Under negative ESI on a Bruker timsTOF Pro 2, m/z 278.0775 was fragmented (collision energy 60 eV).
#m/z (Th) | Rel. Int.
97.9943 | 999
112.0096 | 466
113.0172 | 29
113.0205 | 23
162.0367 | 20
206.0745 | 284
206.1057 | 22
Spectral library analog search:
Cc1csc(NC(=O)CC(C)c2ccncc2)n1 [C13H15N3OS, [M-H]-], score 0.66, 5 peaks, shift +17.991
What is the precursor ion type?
[M-H]-
What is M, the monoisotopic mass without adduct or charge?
279.0842
Formulas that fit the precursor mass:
C13H14FN3OS (+2.2 ppm), C7H17Cl2F2N5 (+6.7 ppm), C10H18FN3OS2 (-9.9 ppm); 32 CHNOPSFCl formulas within 10 ppm
Anyone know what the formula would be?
C13H14FN3OS
Write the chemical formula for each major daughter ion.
112.0096 C4H4N2S-, 97.9943 C3H2N2S-
How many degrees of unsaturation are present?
8
Functional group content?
amide, aniline nitrogen, benzene ring, thiazole, aryl fluoride
Translate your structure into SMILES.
Cc1csc(NC(=O)CN(C)c2ccc(F)cc2)n1
